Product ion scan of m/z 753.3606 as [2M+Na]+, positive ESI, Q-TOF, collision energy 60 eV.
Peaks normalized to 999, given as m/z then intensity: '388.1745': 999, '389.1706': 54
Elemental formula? C20H23N5O2
